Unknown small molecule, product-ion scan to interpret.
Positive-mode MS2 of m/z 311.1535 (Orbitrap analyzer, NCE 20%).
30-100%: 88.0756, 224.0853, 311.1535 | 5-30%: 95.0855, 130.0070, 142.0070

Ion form [M+H]+; neutral M computed as 311.1535 - 1.0073 = 310.1462.
Candidates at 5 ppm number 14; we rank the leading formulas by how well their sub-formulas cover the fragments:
C14H22N4O2S -0.4 ppm, 100%
C13H24ClFN2O3 +0.9 ppm, 100%
C11H20F2N4O4 +3.1 ppm, 100%
Coverage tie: C14H22N4O2S and C11H20F2N4O4. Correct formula C14H22N4O2S, mass error -0.4 ppm, RDBE 6.
Can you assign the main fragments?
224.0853 C10H14N3OS+, loss of morpholine (C4H9NO)
142.0070 C4H4N3OS+, loss of C10H19NO
130.0070 C3H4N3OS+, loss of C11H19NO
95.0855 C7H11+, loss of C7H12N4O2S
88.0756 C4H10NO+, loss of C10H13N3OS
Fragment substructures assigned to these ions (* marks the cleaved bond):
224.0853 *C1(CNC(=O)c2cnsn2)CCCCC1
142.0070 *CNC(=O)c1cnsn1
130.0070 *NC(=O)c1cnsn1
95.0855 *CC1(*)CCCCC1
Structure: C(NC(=O)c1cnsn1)C1(N2CCOCC2)CCCCC1 (C14H22N4O2S).
